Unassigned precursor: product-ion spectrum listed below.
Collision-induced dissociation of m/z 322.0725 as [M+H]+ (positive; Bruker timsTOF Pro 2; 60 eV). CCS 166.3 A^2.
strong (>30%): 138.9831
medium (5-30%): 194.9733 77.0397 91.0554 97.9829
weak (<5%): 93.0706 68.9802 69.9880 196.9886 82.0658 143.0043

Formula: C13H14F3NO3S
Smiles: O=C(c1ccc(SC(F)(F)F)o1)N1C2CCC1CC(O)C2
